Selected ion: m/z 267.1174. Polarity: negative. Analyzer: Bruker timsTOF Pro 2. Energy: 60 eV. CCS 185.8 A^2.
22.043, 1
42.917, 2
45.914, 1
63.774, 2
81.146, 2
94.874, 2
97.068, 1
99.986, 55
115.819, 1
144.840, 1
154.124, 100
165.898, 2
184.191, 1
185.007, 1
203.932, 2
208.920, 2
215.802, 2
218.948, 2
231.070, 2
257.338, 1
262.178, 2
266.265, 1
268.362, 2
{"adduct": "[M-H]-", "neutral_mass": "268.1245", "formula": "C13H20N2O2S", "fragments": "154.124 C9H16NO-, 99.986 C3H2NOS-", "smiles": "CC(C)(C)C1CC(C(=O)NCc2csc(=O)[nH]2)C1"}
